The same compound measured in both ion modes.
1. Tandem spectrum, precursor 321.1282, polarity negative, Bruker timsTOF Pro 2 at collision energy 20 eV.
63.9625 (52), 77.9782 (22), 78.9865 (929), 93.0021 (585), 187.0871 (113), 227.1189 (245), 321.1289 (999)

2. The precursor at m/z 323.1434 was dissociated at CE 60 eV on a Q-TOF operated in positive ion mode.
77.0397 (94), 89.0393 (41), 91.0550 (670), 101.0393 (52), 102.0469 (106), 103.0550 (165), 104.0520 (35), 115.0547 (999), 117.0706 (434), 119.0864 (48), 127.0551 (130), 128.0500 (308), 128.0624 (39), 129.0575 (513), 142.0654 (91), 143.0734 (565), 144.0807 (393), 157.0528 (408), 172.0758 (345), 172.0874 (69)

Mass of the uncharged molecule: 322.1355 from 321.1282 as [M-H]-, 322.1361 from 323.1434 as [M+H]+.
Formula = C16H22N2O3S
Fragments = from the [M+H]+ precursor, 157.0528 C10H7NO+; 143.0734 C10H9N+; 129.0575 C9H7N+; 117.0706 C9H9+; 115.0547 C9H7+
Smiles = CC(C)(CS(C)(=O)=O)NC(=O)c1ccc(C(C)(C)C#N)cc1
